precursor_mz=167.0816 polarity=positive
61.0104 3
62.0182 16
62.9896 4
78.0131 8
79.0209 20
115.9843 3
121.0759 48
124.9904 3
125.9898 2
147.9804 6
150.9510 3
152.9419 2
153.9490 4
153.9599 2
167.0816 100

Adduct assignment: [M+H]+. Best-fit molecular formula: C8H10N2O2. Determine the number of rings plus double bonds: 5. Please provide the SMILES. O=C(O)C1CCCn2ccnc21. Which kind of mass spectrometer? Orbitrap ID-X. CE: NCE 20.
